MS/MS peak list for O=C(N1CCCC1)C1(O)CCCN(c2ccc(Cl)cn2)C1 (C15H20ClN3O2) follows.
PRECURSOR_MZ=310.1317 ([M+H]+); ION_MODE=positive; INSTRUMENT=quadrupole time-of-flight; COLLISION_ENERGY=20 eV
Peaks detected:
1) 98.061 ... 5 [C5H8NO+]
2) 211.064 ... 84 [C10H12ClN2O+]
3) 221.049 ... 5 [C11H10ClN2O+]
4) 239.059 ... 55 [C11H12ClN2O2+]
5) 292.122 ... 3 [C15H19ClN3O+]
6) 310.132 ... 100 [C15H21ClN3O2+]
CCS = 169.0
